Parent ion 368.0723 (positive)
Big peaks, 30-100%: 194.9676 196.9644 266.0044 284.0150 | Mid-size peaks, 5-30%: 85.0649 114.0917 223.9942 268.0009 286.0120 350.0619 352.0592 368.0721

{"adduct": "[M+H]+", "formula": "C17H18ClNO4S", "smiles": "O=C(O)CCN(C(=O)c1sc2ccccc2c1Cl)C1CCOCC1", "instrument": "Bruker timsTOF Pro 2", "collision_energy": "20 eV", "ccs": "178.9"}
